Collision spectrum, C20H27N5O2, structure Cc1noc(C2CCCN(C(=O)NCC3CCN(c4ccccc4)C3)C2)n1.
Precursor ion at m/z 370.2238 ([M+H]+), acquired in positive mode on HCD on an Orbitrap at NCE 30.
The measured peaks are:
135.0804:2 150.1028:2[C8H12N3+] 158.0966:4[C11H12N+] 168.1134:27[C8H14N3O+] 191.1182:3[C11H15N2O+] 203.1181:100[C12H15N2O+] 220.1084:3[C11H14N3O2+] 220.1449:6[C12H18N3O+]
